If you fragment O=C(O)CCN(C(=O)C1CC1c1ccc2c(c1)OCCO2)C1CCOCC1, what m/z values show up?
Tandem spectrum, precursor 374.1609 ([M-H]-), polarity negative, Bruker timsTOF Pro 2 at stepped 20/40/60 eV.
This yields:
Ion m/z, relative abundance, annotation
77.0392, 3, C6H5-
91.0537, 10, C7H7-
105.0332, 3, C7H5O-
129.0355, 3, C9H5O-
147.0453, 12, C9H7O2-
218.0846, 2, C12H12NO3-
302.1397, 100, C17H20NO4-
374.1606, 22, C20H24NO6-
